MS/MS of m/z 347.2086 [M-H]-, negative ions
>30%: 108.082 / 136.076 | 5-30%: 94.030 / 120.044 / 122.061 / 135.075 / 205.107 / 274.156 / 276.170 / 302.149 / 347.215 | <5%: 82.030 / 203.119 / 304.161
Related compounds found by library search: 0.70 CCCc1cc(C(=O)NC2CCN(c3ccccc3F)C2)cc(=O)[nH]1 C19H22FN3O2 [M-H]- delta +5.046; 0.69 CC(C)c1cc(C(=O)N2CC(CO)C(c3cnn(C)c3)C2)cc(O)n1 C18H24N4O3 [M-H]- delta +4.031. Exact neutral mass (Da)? 348.2161. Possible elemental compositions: C18H28N4O3 (-0.8 ppm), C12H29N8O2P (+2.2 ppm), C16H33N2O4P (-5.5 ppm), C14H32N6S2 (+8.3 ppm); 20 CHNOPSFCl formulas within 10 ppm. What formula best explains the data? C18H28N4O3. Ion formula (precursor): C18H27N4O3-. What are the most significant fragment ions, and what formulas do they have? 276.170 C15H22N3O2-, 274.156 C15H20N3O2-, 136.076 C8H10NO-, 120.044 C7H6NO-, 108.082 C7H10N-. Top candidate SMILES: CCNC(=O)CN1CCCN(C(=O)c2cc(O)nc(C(C)C)c2)CC1. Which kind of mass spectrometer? Bruker timsTOF Pro 2. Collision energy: 40 eV. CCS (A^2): 185.6.
